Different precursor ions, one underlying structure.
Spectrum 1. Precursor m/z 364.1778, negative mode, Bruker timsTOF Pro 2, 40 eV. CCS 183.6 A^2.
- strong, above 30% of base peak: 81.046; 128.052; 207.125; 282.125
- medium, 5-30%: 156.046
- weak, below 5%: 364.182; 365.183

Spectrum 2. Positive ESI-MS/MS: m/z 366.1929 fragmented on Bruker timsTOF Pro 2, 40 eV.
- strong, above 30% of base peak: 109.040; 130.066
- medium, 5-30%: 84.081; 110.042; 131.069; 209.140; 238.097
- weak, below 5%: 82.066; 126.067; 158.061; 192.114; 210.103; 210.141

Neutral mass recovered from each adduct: 365.1851 from 364.1778 as [M-H]-; 365.1856 from 366.1929 as [M+H]+.
- Elemental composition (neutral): C20H23N5O2
- Key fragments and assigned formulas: from the [M+H]+ precursor, 238.097 C14H12N3O+; 209.140 C10H17N4O+; 130.066 C9H8N+; 109.040 C5H5N2O+; 84.081 C5H10N+
- Identify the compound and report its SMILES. c1(CC(=O)N2CCC(NC(=O)c3cnn(C)c3)CC2)c[nH]c2ccccc12
